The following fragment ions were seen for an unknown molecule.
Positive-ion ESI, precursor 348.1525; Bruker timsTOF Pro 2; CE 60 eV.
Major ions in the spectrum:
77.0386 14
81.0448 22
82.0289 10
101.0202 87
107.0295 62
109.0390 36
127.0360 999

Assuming [M+H]+, subtracting the adduct gives 348.1525 - 1.0073 = 347.1452 Da for the neutral.
Only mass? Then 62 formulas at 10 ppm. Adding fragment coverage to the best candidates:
C11H19F2N9S 0.0 ppm, 100%
C15H20F3N3O3 -1.3 ppm, 100%
C18H19F2N3O2 +2.0 ppm, 100%
C10H18FN9O4 -3.9 ppm, 100%
C13H20ClF2N7 +4.5 ppm, 100%
Coverage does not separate C18H19F2N3O2 from C11H19F2N9S; the formula is C18H19F2N3O2 (+2.0 ppm, RDBE 10).
What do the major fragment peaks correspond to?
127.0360 C7H5F2+, loss of C11H15N3O2
109.0390 C5H5N2O+, loss of C13H15F2NO
107.0295 C7H4F+, loss of C11H16FN3O2
Putative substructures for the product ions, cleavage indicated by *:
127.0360 *Cc1cc(F)ccc1F
109.0390 *c1ccc(OC)nn1
Solution: N-cyclopentyl-N-[(2,5-difluorophenyl)methyl]-6-methoxypyridazine-3-carboxamide (C18H19F2N3O2), SMILES COc1ccc(C(=O)N(Cc2cc(F)ccc2F)C2CCCC2)nn1.
